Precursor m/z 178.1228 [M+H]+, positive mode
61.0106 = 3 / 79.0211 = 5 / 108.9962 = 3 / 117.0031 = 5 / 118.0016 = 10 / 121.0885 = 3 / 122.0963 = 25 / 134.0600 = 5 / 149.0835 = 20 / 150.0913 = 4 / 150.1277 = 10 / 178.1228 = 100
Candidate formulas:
C11H15NO (+0.9 ppm)
Composition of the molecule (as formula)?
C11H15NO
How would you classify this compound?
Benzene and substituted derivatives / Benzoyl derivatives
Structural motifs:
aldehyde; aniline nitrogen; benzene ring
What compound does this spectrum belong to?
4-(Diethylamino)benzaldehyde
Elucidated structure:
CCN(CC)c1ccc(C=O)cc1
Instrument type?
Orbitrap ID-X
CE:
20% (normalized)
